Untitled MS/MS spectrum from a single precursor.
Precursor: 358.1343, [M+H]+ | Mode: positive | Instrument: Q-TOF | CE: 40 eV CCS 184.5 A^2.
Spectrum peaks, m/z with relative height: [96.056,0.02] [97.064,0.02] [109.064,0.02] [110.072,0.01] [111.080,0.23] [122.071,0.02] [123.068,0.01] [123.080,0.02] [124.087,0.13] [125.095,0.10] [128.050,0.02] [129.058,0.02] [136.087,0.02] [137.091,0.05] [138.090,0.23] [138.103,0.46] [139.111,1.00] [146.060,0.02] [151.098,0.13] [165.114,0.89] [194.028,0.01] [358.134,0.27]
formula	C17H19N5O2S
smiles	CC(C)c1nnc2n1CCN(S(=O)(=O)c1cccc3cnccc13)C2
